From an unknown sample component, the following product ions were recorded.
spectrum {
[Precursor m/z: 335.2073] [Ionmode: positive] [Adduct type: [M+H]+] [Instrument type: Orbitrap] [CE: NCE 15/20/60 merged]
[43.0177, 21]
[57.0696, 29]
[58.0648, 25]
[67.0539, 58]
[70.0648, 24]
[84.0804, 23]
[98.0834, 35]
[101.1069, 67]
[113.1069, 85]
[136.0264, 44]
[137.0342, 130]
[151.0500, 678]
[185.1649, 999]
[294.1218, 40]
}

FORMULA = C17H26N4O3
SMILES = N1(C(=O)Nc2ccnc(OC)c2)CCN(C2CCOCC2)CC1C
